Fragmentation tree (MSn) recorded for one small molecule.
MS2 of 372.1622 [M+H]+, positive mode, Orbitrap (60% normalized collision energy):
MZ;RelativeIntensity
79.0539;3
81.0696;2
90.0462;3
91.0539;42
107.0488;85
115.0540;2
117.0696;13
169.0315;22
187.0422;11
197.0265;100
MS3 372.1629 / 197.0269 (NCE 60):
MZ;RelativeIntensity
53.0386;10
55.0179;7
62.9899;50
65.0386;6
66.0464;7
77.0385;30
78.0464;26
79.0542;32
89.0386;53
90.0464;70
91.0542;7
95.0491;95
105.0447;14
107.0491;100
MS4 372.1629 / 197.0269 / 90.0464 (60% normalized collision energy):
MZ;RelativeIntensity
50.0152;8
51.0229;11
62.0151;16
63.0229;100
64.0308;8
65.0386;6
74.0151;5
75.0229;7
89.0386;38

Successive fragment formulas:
C21H26NO3S+, minus C12H17N gives C9H9O3S+, minus C2H3O3S gives C7H6+
1. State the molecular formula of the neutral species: C21H25NO3S
2. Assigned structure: Cc1ccc(S(C)(=O)=O)cc1C(=O)N1CCCCC1Cc1ccccc1
